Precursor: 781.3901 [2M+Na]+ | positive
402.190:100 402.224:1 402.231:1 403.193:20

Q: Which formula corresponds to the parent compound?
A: C21H25N5O2
Q: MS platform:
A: Bruker timsTOF Pro 2
Q: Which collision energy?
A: 20 eV
Q: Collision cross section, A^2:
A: 291.1
